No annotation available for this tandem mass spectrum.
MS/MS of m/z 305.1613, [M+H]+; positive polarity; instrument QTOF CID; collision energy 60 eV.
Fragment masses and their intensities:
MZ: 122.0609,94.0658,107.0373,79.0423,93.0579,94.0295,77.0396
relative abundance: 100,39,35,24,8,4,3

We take [M+H]+, so the intact neutral weighs 305.1613 - 1.0073 = 304.1540 Da.
Accurate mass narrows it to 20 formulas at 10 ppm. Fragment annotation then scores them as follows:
C15H20N4O3 +1.6 ppm, 100%
C12H21FN4O4 -2.2 ppm, 100%
C13H22F2N4S +2.3 ppm, 100%
C13H25N2O4P -3.8 ppm, 100%
C10H21ClN8O +4.4 ppm, 100%
Fragment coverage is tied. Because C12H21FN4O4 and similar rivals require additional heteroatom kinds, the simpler C15H20N4O3 is chosen (+1.6 ppm; RDBE 8).
Major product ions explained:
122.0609 C7H8NO+, loss of C8H13N3O2
94.0658 C6H8N+, loss of C9H13N3O3
94.0295 C5H4NO+, loss of C10H17N3O2
93.0579 C6H7N+, loss of C9H14N3O3
79.0423 C5H5N+, loss of C10H16N3O3
Substructure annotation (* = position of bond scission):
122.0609 *C(=O)c1cc[nH]c1CC
94.0658 *c1cc[nH]c1CC
94.0295 *C(=O)c1cc[nH]c1*
93.0579 *c1cc[nH]c1CC
Hence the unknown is CCc1[nH]ccc1C(=O)NC1COCC1Oc1cnn(C)c1, corresponding to C15H20N4O3.
